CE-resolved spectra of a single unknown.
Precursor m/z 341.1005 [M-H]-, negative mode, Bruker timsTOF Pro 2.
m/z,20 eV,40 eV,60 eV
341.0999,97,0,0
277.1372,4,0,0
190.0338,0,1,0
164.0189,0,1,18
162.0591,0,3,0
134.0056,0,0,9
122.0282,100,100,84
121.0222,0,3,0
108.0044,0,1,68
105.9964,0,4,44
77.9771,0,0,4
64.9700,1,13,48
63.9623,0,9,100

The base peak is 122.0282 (C3H8NO2S-) when the collision energy is low and 63.9623 (O2S-) when it is high.
- Molecular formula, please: C15H22N2O3S2
- Any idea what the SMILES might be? CSc1ccc(C(=O)N2CCC(S(=O)(=O)NC(C)C)C2)cc1
